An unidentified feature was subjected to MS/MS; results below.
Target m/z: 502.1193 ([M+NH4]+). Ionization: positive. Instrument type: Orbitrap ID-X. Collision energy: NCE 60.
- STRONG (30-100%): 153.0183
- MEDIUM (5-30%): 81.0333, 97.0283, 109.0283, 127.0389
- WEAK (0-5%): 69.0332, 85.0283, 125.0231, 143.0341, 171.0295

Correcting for [M+NH4]+, the parent compound comes out at 502.1193 - 18.0338 = 484.0855 Da.
Mass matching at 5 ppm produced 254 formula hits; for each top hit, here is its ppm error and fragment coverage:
C20H11F3N8O4 -0.1 ppm, 100%
C23H23Cl2FO6 -0.2 ppm, 100%
C16H16F4N4O9 +0.3 ppm, 100%
C20H20O14 +0.3 ppm, 100%
Equal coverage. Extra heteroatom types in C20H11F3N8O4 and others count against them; C20H20O14 stands (+0.3 ppm, RDBE 11).
Candidate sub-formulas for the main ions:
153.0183 C7H5O4+, loss of C13H19NO10
143.0341 C6H7O4+, loss of C14H17NO10
127.0389 C6H7O3+, loss of C14H17NO11
125.0231 C6H5O3+, loss of C14H19NO11
109.0283 C6H5O2+, loss of C14H19NO12
97.0283 C5H5O2+, loss of C15H19NO12
81.0333 C5H5O+, loss of C15H19NO13
69.0332 C4H5O+, loss of C16H19NO13
What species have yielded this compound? Phyllanthus emblica, Terminalia chebula, Vachellia tortilis, Vachellia nilotica and 4 more
Formula C20H20O14 - structure c1(O)cc(C(=O)OC2OC(COC(=O)c3cc(O)c(O)c(O)c3)C(O)C(O)C2O)cc(O)c1O.
